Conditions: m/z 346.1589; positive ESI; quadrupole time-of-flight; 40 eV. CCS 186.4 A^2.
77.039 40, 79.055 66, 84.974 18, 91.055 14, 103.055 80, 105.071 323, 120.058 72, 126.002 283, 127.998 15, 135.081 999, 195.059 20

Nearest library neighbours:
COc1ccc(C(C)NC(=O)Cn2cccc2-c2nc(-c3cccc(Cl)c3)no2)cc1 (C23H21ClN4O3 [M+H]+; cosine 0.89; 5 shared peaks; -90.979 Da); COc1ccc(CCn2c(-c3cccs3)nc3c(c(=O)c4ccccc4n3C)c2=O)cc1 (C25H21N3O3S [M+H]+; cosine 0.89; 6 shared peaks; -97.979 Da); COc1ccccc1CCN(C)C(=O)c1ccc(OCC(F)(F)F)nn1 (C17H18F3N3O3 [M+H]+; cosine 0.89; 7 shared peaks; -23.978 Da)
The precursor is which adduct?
[M+H]+
What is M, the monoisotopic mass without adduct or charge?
345.1511
Formulas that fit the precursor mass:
C16H17F2N7 (+0.8 ppm), C12H29Cl2N5S (-1.3 ppm), C18H23N3O2S (+1.5 ppm), C11H26ClFN5O2P (+5.7 ppm), C15H27N3O2S2 (-8.2 ppm); 58 CHNOPSFCl formulas within 10 ppm
Best-fit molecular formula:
C18H23N3O2S
Annotated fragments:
135.081 C9H11O+; 126.002 C5H4NOS+; 105.071 C8H9+
Loss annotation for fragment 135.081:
C9H13N3OS
SMILES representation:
c1cc(OC)ccc1CCN1CCN(C(=O)c2csnc2C)CC1
